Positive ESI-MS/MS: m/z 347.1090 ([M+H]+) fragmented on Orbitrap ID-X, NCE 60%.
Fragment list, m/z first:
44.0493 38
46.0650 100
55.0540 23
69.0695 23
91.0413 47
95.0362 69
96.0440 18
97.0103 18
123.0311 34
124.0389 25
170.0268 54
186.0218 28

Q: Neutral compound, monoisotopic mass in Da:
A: 346.1021
Q: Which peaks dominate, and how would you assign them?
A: 170.0268 C7H8NO2S+, 69.0695 C5H9+, 55.0540 C4H7+, 46.0650 C2H8N+, 44.0493 C2H6N+
Q: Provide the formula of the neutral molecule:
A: C14H22N2O4S2
Q: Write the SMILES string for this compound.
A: CN(C)S(=O)(=O)c1cc(S(C)(=O)=O)ccc1NCC1CCC1
